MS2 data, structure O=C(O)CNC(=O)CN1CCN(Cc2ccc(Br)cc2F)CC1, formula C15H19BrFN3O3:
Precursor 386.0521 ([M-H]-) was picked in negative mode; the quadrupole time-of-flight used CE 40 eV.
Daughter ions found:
+++, above 30% of base peak:
74.025	78.920
++, 5-30%:
172.940	386.048
